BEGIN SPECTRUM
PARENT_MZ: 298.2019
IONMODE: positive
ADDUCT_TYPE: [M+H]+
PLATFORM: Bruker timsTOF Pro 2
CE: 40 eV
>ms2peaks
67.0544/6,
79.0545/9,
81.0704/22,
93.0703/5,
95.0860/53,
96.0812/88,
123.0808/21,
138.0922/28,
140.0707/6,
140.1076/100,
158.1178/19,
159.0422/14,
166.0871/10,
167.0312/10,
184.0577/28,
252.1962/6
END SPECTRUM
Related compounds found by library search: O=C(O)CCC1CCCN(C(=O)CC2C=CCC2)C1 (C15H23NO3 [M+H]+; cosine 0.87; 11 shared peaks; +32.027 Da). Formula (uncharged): C16H27NO4. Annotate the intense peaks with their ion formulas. 140.1076 C8H14NO+; 138.0922 C8H12NO+; 96.0812 C6H10N+; 95.0860 C7H11+; 81.0704 C6H9+. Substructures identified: carboxylic acid; amide; alcohol; piperidine. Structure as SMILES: O=C(O)CCC1CCCN(C(=O)C(O)C2CCCCC2)C1.
